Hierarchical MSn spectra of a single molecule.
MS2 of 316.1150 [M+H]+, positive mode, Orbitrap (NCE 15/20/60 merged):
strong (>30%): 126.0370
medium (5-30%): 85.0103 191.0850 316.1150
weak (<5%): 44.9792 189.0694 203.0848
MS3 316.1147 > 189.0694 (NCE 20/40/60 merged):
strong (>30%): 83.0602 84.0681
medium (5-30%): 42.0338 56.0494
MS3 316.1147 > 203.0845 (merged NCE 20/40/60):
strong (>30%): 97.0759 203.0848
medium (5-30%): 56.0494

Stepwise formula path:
C13H22N3O2S2+ -(C6H9NS)-> C7H13N2O2S+
C13H22N3O2S2+ -(C5H7NS)-> C8H15N2O2S+
Formula	C13H21N3O2S2
Smiles	Cc1nc(C)c(CN2CCN(S(=O)(=O)C3CC3)CC2)s1
